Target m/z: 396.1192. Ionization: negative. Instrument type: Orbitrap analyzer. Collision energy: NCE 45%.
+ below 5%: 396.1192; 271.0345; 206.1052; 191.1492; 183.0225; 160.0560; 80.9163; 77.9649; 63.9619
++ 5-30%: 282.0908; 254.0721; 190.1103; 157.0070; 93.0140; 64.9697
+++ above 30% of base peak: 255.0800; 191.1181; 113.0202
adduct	[M-H]-
neutral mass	397.1272
formula	C18H21F2N3O3S
smiles	C1CN(CC(C)C)C(=O)c2cc(S(=O)(=O)NCc3ccc(F)cc3F)cn21
